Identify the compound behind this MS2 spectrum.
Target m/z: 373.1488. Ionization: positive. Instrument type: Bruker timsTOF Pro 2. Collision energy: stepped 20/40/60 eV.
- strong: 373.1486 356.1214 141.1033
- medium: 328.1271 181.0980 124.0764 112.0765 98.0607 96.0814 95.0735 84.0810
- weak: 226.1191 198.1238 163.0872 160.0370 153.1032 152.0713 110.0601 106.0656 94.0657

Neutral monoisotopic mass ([M+H]+): 373.1488 - 1.0073 = 372.1415 Da
Of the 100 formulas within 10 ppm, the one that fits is C16H19F3N4O3 (+1.6 ppm, RDBE 8).
Annotated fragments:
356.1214 C16H17F3N3O3+, loss of ammonia (H3N)
328.1271 C15H17F3N3O2+, loss of formamide (or NH3 + CO) (CH3NO)
141.1033 C7H13N2O+, loss of C9H7F3N2O2
98.0607 C5H8NO+, loss of C11H12F3N3O2
96.0814 C6H10N+, loss of C10H10F3N3O3
Substructure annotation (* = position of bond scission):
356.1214 *C(=O)C1CCN(CC(=O)NCC(=O)Nc2ccc(F)c(F)c2F)CC1
328.1271 *C1CCN(CC(=O)NCC(=O)Nc2ccc(F)c(F)c2F)CC1
141.1033 *CN1CCC(C(N)=O)CC1
96.0814 *CN1CCC(*)CC1
Assigned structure C1(C(N)=O)CCN(CC(=O)NCC(=O)Nc2ccc(F)c(F)c2F)CC1; molecular formula C16H19F3N4O3.
